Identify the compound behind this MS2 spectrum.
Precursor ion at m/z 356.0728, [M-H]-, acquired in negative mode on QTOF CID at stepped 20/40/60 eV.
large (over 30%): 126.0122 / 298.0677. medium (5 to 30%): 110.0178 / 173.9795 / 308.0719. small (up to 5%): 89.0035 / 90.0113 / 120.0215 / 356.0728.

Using [M-H]-, the arithmetic 356.0728 + 1.0073 gives 357.0801 Da for M.
Formula: C14H16FN3O5S, +1.7 ppm, RDBE 8 (one of 114 candidates at 10 ppm).
The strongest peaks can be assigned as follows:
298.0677 C12H13FN3O3S-, loss of C2H2O2
126.0122 C4H4N3S-, loss of C10H11FO5
The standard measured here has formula C14H16FN3O5S and structure CCN(c1cnn(C)c1)S(=O)(=O)c1ccc(OCC(=O)O)c(F)c1.
